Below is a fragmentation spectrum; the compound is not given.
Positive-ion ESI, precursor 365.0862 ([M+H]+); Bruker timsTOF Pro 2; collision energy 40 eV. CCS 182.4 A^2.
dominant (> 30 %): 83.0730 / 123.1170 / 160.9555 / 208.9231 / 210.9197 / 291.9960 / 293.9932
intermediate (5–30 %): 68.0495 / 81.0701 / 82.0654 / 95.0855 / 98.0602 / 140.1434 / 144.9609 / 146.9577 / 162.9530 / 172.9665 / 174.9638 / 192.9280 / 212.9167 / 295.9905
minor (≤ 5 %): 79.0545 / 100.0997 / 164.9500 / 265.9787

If [M+H]+ is correct, the neutral compound is 365.0862 - 1.0073 = 364.0789 Da.
Got 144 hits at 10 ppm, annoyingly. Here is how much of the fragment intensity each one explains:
C9H17ClF3N6O2P -0.5 ppm, 45%
C10H17Cl2F3N6O -1.0 ppm, 41%
C10H19ClF2N4O4S +1.5 ppm, 50%
C9H19F2N4O5PS +2.0 ppm, 61%
C15H22Cl2N2O2S +2.8 ppm, 68%
On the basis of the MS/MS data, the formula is C15H22Cl2N2O2S (+2.8 ppm; 5 rings and double bonds).
Main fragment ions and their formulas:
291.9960 C11H12Cl2NO2S+, loss of C4H11N
208.9231 C6H3Cl2O2S+, loss of C9H20N2
123.1170 C9H15+, loss of C6H8Cl2N2O2S
83.0730 C5H9N+, loss of C10H14Cl2NO2S
81.0701 C6H9+, loss of C9H14Cl2N2O2S
The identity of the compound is CC1(C)CC(NS(=O)(=O)c2ccc(Cl)cc2Cl)CC(C)(C)N1, formula C15H22Cl2N2O2S.
